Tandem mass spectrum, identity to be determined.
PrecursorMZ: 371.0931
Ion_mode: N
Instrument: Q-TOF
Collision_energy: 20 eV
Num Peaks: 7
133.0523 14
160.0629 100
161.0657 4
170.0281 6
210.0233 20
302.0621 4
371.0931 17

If [M-H]- is correct, the neutral compound is 371.0931 + 1.0073 = 372.1004 Da.
Within 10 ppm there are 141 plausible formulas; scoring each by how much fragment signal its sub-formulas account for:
C16H16N6O3S -0.2 ppm, 100%
C14H18F2N6S2 +0.4 ppm, 100%
C19H12F4N4 +1.5 ppm, 100%
C17H9FN10 +2.2 ppm, 100%
C9H10F6N10 +2.6 ppm, 100%
Fragment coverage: C16H16N6O3S equals C19H12F4N4. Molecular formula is C16H16N6O3S (-0.2 ppm, RDBE 12).
Identify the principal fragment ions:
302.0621 C14H12N3O3S-, loss of C2H3N3
210.0233 C9H8NO3S-, loss of C7H7N5
170.0281 C7H8NO2S-, loss of C9H7N5O
160.0629 C7H6N5-, loss of C9H9NO3S
Portions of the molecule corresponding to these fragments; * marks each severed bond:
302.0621 *c1ncccc1NC(=O)NCc1ccc(S(C)(=O)=O)cc1
210.0233 *C(=O)NCc1ccc(S(C)(=O)=O)cc1
170.0281 *NCc1ccc(S(*)(=O)=O)cc1
160.0629 *Nc1cccnc1-n1cncn1
We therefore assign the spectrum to CS(=O)(=O)c1ccc(CNC(=O)Nc2cccnc2-n2cncn2)cc1, a compound of formula C16H16N6O3S.
